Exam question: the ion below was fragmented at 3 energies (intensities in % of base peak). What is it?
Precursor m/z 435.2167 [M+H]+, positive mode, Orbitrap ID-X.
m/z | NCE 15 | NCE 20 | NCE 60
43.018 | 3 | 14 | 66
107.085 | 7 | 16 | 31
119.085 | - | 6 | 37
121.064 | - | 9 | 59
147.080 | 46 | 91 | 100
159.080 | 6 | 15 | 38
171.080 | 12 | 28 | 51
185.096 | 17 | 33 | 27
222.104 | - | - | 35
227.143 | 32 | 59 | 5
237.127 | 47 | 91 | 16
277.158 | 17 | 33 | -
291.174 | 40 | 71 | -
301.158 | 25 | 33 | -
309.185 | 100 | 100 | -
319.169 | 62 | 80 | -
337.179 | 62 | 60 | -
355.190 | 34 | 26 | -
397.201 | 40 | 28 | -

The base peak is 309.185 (C21H25O2+) when the collision energy is low and 147.080 (C10H11O+) when it is high.
{"fragments": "397.201 C24H29O5+; 355.190 C22H27O4+; 337.179 C22H25O3+; 319.169 C22H23O2+; 309.185 C21H25O2+; 277.158 C20H21O+; 237.127 C17H17O+; 227.143 C16H19O+", "formula": "C24H31FO6", "smiles": "CC(=O)OCC(=O)C1(O)C(C)CC2C3CCC4=CC(=O)C=CC4(C)C3(F)C(O)CC21C", "name": "Dexamethasone acetate"}
